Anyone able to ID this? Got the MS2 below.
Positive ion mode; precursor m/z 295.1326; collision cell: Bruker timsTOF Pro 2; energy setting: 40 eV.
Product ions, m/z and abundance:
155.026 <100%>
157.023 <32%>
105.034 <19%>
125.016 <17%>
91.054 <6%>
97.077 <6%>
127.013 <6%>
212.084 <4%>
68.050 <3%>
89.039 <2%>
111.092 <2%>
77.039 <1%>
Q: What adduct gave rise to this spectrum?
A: [M+H]+
Q: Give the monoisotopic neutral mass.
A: 294.1247
Q: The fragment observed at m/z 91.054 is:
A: C7H7+
Q: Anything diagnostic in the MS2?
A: 125.016 = chlorobenzyl; 91.054 = benzyl/tropylium
Q: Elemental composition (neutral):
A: C14H19ClN4O
Q: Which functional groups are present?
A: methoxy; tertiary amine; benzene ring; aryl chloride
Q: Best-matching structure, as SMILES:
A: CCN(Cc1cn(C)nn1)Cc1cccc(OC)c1Cl
